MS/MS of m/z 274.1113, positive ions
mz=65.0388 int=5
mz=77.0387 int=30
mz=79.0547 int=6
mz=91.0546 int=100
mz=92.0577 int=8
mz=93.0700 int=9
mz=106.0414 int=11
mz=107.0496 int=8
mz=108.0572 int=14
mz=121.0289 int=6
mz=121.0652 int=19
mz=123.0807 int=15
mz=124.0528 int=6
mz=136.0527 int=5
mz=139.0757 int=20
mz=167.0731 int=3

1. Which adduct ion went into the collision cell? [M+H]+
2. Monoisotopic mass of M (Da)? 273.1035
3. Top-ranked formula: C12H19NO4S
4. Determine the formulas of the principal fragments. 139.0757 C8H11O2+, 91.0546 C7H7+, 77.0387 C6H5+
5. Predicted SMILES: COc1cc(S(=O)(=O)NC(C)C)c(OC)cc1C
6. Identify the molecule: 2,5-dimethoxy-4-methyl-N-(propan-2-yl)benzene-1-sulfonamide
7. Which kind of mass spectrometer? Bruker timsTOF Pro 2
8. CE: 40 eV
9. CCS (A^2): 158.6
